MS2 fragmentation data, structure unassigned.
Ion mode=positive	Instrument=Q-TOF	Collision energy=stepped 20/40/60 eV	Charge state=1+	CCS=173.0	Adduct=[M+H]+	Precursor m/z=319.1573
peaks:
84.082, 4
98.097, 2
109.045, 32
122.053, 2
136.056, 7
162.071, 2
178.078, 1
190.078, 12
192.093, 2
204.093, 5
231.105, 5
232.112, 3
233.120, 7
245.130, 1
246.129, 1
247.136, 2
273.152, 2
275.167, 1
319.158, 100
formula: C16H19FN4O2
smiles: CCC(C(=O)O)N1CCn2c(Cc3ccccc3F)nnc2C1
